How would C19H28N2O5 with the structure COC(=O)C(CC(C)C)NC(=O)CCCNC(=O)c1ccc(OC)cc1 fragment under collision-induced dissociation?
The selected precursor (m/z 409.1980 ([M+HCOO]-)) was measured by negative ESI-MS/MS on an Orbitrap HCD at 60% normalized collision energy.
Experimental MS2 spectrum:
major (30-100%): 44.9975. moderate (5-30%): 41.9979; 150.0546; 124.1119. minor (0-5%): 179.1173.
